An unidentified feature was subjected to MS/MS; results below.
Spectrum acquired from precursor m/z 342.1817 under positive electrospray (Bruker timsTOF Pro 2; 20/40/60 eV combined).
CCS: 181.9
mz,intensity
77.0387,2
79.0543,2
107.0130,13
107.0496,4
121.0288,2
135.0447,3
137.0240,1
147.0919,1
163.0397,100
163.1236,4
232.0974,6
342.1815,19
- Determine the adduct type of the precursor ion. [M+H]+
- Write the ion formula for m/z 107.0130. C6H3O2+
- Single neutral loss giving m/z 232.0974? C6H10N2
- Suggest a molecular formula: C19H23N3O3
- Inferred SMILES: Cc1nn(C)c(C)c1C1CCCN1C(=O)c1cccc2c1OCCO2
